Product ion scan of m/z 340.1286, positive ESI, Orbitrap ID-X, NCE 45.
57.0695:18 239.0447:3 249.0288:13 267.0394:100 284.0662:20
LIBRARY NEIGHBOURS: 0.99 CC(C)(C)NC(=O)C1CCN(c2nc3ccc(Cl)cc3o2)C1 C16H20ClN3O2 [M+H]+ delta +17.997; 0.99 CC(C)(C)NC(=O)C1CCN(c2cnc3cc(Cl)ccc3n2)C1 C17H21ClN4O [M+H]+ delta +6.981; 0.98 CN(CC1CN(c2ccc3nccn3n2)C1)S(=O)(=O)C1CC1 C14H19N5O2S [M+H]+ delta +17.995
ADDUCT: [M+H]+
FORMULA: C16H19F2N3OS
FRAGMENTS: 284.0662 C12H12F2N3OS+; 267.0394 C12H9F2N2OS+; 57.0695 C4H9+
DIAGNOSTIC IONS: 57.0695 = butyl cation
SMILES: CC(C)(C)NC(=O)C1CCN(c2nc3c(F)cc(F)cc3s2)C1
